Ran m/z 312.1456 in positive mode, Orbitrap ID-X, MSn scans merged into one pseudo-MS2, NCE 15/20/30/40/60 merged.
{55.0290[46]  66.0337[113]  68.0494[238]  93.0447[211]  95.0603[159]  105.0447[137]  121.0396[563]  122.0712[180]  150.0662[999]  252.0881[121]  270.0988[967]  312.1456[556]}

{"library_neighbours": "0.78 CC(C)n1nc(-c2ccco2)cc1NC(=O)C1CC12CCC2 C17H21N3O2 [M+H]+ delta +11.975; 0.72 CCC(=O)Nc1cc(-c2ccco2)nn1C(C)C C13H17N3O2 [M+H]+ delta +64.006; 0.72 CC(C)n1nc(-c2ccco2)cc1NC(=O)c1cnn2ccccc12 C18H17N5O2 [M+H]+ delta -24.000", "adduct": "[M+H]+", "candidate_formulas": "C16H17N5O2 (+0.3 ppm), C8H19ClFN9O (-0.6 ppm), C13H26FNO2S2 (-1.9 ppm), C13H21ClF3N3 (+2.3 ppm); 14 CHNOPSFCl formulas within 5 ppm", "formula": "C16H17N5O2", "precursor_ion": "C16H18N5O2+", "smiles": "CC(C)n1nc(-c2ccco2)cc1NC(=O)Cc1cncnc1", "name": "N-[3-(furan-2-yl)-1-(propan-2-yl)-1H-pyrazol-5-yl]-2-(pyrimidin-5-yl)acetamide"}
